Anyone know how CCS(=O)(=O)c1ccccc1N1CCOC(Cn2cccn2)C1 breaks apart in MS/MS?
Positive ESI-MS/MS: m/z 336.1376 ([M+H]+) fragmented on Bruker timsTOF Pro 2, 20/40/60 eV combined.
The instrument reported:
**+++, > 30 %** 336.1386 [C16H22N3O3S+]
**++, 5–30 %** 81.0461 [C4H5N2+], 107.0610 [C6H7N2+], 124.0221 [C6H6NS+], 125.0715 [C6H9N2O+], 144.0814 [C10H10N+], 145.0890 [C10H11N+], 157.0891 [C11H11N+], 225.1267
**+, ≤ 5 %** 80.0504 [C5H6N+], 130.0658 [C9H8N+], 212.0746 [C10H14NO2S+]
Collision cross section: 169.9
